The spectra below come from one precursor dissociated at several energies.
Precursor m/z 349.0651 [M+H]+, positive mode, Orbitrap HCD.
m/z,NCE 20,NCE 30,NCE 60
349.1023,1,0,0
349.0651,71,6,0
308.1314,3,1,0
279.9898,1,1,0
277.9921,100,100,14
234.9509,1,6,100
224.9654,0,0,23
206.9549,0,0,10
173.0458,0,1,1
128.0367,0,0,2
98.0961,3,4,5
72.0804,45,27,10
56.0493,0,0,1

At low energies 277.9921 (C11H9BrN3O+) dominates the spectrum; 234.9509 (C9H4BrN2O+) does so at high energies.
{"formula": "C15H17BrN4O", "smiles": "O=C(NCCN1CCCC1)c1cc(Br)c2nccnc2c1"}
